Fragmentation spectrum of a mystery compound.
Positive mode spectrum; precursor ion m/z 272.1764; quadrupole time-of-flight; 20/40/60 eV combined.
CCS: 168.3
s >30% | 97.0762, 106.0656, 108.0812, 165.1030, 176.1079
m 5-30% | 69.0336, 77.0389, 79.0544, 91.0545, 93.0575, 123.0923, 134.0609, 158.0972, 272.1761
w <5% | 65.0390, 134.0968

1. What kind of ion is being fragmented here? [M+H]+
2. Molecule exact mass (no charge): 271.1685
3. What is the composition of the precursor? C16H22N3O+
4. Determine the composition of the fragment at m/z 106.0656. C7H8N+
5. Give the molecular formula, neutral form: C16H21N3O
6. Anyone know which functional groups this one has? amide; benzene ring; pyrazole
7. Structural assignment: Cc1ccc(NC(=O)CC(C)n2nc(C)cc2C)cc1
